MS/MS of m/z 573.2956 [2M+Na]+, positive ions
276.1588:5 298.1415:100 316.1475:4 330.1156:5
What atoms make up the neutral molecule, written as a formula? C16H21NO3. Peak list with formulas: 298.1415 C16H21NNaO3+. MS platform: Bruker timsTOF Pro 2. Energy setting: 20 eV. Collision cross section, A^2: 251.9.
